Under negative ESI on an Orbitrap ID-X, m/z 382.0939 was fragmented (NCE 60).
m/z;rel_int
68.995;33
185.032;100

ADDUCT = [M+Cl]-
FORMULA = C18H16F3N3O
PRECURSOR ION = C18H16ClF3N3O-
FRAGMENTS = 185.032 C8H4F3N2-; 68.995 CF3-
SMILES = Cc1cc(C)cc(NC(=O)Cn2c(C(F)(F)F)nc3ccccc32)c1
